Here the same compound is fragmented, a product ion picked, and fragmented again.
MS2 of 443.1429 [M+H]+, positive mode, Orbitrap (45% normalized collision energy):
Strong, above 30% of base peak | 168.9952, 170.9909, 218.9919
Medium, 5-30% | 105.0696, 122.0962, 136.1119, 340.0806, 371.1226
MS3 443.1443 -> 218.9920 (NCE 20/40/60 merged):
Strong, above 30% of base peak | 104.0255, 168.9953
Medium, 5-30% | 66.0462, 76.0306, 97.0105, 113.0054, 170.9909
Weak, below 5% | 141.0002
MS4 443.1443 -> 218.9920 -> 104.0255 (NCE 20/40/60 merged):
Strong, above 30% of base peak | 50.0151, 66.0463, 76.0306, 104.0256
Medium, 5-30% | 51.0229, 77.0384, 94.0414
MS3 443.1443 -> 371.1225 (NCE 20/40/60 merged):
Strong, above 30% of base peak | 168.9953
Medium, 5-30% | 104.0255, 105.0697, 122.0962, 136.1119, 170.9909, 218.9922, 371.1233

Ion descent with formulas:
C20H25F2N2O5S+ -(C12H20N2O2)-> C8H5F2O3S+ -(CHF2O2S)-> C7H4O+
C20H25F2N2O5S+ -(FH5O3)-> C20H20FN2O2S+
Assigned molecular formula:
C20H24F2N2O5S
Best-matching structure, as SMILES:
c1ccc(C(=O)N2C3CCC2CC2(C3)CN(C)C(=O)C(C)O2)c(S(=O)(=O)C(F)F)c1
